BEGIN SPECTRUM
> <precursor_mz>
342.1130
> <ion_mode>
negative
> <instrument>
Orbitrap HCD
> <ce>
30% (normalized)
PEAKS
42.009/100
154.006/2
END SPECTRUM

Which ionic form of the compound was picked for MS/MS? [M-H]-. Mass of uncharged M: 343.1200. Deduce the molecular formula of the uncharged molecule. C17H18ClN5O. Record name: N-[2-(benzyloxy)-5-chlorobenzyl]-N-(1-ethyl-1H-tetraazol-5-yl)amine. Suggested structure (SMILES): CCn1nnnc1NCc1cc(Cl)ccc1OCc1ccccc1.
